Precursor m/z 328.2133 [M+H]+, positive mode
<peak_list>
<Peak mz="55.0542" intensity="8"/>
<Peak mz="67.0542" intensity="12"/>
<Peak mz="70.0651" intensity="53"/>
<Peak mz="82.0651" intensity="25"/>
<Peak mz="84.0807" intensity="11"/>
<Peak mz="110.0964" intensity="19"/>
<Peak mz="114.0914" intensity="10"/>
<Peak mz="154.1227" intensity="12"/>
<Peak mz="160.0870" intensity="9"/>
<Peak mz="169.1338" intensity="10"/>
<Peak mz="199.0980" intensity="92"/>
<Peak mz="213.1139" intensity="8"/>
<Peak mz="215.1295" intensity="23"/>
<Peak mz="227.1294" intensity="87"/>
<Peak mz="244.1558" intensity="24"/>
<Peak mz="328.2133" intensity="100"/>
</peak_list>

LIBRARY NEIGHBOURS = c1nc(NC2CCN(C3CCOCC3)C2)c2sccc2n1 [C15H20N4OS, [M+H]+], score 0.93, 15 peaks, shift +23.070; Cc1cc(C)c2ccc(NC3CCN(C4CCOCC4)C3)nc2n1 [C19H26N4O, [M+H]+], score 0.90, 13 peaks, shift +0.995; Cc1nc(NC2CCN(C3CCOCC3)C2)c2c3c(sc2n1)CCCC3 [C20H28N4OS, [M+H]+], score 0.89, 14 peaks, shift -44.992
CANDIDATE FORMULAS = C18H25N5O (+0.3 ppm), C10H27ClFN9 (-0.5 ppm), C18H33NS2 (+1.8 ppm), C13H25F4N5 (+4.3 ppm), C17H29NO5 (+4.4 ppm); 9 CHNOPSFCl formulas within 5 ppm
FORMULA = C18H25N5O
FRAGMENTS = 227.1294 C13H15N4+, 199.0980 C11H11N4+, 70.0651 C4H8N+
RDBE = 9
SMILES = c1cn2nc(C3CC3)cc2c(NC2CCN(C3CCOCC3)C2)n1
INSTRUMENT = Orbitrap ID-X
COLLISION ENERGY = NCE 45%
